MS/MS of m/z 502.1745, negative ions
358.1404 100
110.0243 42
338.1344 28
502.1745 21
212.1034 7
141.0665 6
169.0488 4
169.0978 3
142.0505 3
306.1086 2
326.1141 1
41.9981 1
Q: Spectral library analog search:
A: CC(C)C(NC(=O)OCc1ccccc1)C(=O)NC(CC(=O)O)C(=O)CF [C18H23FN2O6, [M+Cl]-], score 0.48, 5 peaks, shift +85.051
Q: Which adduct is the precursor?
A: [M+Cl]-
Q: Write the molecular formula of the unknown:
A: C22H30FN3O7
Q: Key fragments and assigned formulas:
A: 358.1404 C18H20N3O5-, 338.1344 C15H20N3O6-, 212.1034 C9H14N3O3-, 141.0665 C6H9N2O2-, 110.0243 C5H4NO2-
Q: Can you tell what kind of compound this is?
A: Peptidomimetics / Hybrid peptides
Q: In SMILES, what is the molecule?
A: COC(=O)CC(NC(=O)C(C)NC(=O)C(NC(=O)OCc1ccccc1)C(C)C)C(=O)CF
Q: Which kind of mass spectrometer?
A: Orbitrap ID-X
Q: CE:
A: stepped or merged NCE 15/20/60
